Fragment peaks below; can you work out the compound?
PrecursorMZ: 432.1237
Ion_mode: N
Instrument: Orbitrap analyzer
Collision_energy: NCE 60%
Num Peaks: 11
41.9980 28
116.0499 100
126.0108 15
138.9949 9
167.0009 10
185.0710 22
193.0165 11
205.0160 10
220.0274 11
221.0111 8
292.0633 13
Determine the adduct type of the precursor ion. [M-H]-
Which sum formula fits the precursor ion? C23H19ClN5O2-
What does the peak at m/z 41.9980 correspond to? CNO-
Marker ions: 41.9980 = cyanate
Chemical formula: C23H20ClN5O2
How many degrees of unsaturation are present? 16
Q: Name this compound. 2-(4-CHLOROPHENYL)-6-[4-(1H-INDOLE-2-CARBONYL)PIPERAZIN-1-YL]-2,3-DIHYDROPYRIDAZIN-3-ONE
Propose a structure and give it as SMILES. O=C(c1cc2ccccc2[nH]1)N1CCN(c2ccc(=O)n(-c3ccc(Cl)cc3)n2)CC1
